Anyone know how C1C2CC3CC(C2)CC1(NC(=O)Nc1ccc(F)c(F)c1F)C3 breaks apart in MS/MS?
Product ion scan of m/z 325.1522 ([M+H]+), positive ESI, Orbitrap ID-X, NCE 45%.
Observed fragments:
67.054; 15
79.054; 7 C6H7+
93.070; 14 C7H9+
107.085; 11 C8H11+
135.117; 100 C10H15+
148.037; 6 C6H5F3N+
191.043; 6 C7H6F3N2O+
325.154; 2
